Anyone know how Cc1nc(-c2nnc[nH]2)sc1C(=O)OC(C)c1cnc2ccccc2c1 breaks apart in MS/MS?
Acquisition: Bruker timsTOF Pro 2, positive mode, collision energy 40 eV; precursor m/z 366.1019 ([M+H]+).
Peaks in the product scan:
DOMINANT (> 30 %): 156.0814 [C11H10N+] / 211.0293 | INTERMEDIATE (5–30 %): 112.0219 / 156.0121 / 167.0394 [C6H7N4S+] / 213.0259 | MINOR (≤ 5 %): 183.0235
